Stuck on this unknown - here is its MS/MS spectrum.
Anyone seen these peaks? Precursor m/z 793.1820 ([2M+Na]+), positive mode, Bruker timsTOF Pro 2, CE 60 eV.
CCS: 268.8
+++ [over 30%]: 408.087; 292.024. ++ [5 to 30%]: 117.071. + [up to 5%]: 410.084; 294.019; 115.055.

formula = C18H18F3NO3S
smiles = O=S(=O)(c1cccc(C(F)(F)F)c1)N(CCO)C1CCc2ccccc21
name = N-(2,3-dihydro-1H-inden-1-yl)-N-(2-hydroxyethyl)-3-(trifluoromethyl)benzene-1-sulfonamide
